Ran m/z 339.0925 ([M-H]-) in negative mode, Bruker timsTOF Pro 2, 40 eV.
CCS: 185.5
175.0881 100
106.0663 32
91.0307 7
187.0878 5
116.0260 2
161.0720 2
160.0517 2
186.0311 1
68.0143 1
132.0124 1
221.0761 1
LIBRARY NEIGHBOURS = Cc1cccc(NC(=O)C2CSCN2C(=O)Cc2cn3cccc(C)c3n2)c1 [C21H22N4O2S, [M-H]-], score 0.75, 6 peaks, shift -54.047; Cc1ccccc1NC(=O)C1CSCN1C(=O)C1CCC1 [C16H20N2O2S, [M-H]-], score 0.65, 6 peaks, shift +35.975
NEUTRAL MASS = 340.0994
CANDIDATE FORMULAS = C10H21F4N2O2PS (+0.1 ppm), C17H16N4O2S (+1.1 ppm), C7H20ClF2N6O3P (+2.0 ppm), C16H18ClFN2O3 (+2.3 ppm), C12H19F6O2P (-8.6 ppm); 89 CHNOPSFCl formulas within 10 ppm
FORMULA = C17H16N4O2S
GROUPS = amide, nitrile, thioether, benzene ring
SMILES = Cc1ccc(NC(=O)C2CSCN2C(=O)c2c[nH]c(C#N)c2)cc1
